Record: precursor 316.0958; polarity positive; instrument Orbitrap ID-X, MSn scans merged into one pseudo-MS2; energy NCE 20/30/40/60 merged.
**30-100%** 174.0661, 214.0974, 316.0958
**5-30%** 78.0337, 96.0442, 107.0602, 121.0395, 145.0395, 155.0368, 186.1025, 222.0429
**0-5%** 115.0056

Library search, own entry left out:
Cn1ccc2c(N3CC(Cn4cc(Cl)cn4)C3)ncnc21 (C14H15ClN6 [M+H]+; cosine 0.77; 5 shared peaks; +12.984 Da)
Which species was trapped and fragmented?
[M+H]+
Calculate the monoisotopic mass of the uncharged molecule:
315.0887
Molecular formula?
C15H14ClN5O
Note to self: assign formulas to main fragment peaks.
214.0974 C12H12N3O+, 186.1025 C11H12N3+, 174.0661 C9H8N3O+, 145.0395 C8H5N2O+, 78.0337 C5H4N+
Structure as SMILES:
O=c1cc(N2CC(Cn3cc(Cl)cn3)C2)nc2ccccn12
Compound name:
2-{3-[(4-chloro-1H-pyrazol-1-yl)methyl]azetidin-1-yl}-4H-pyrido[1,2-a]pyrimidin-4-one
